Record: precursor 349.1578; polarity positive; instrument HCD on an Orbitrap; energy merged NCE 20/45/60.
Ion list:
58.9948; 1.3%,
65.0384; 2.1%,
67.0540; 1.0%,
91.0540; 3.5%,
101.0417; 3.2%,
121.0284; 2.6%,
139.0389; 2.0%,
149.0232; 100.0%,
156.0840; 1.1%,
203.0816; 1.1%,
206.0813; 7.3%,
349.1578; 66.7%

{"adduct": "[M+H]+", "precursor_ion": "C18H25N2O3S+", "fragments": "206.0813 C11H12NO3+, 149.0232 C8H5O3+, 91.0540 C7H7+", "formula": "C18H24N2O3S", "groups": "amide; tertiary amine; thioether; benzene ring", "smiles": "O=C(c1ccc2c(c1)OCO2)N1CCCN(C2CCSCC2)CC1"}
